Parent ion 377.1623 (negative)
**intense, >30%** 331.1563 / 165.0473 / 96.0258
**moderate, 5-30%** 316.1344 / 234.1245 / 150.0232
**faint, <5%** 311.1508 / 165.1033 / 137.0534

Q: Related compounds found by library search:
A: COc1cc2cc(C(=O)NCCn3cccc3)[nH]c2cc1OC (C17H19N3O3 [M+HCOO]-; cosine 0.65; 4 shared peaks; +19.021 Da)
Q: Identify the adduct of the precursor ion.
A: [M+HCOO]-
Q: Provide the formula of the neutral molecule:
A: C17H21FN4O2
Q: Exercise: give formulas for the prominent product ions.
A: 331.1563 C17H20FN4O2-, 165.0473 C8H6FN2O-, 96.0258 C5H3FN-
Q: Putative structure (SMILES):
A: CC(NC(=O)c1cn(C)nc1C1CCOCC1)c1cncc(F)c1
Q: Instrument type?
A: Bruker timsTOF Pro 2
Q: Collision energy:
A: 40 eV
Q: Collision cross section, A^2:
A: 195.6
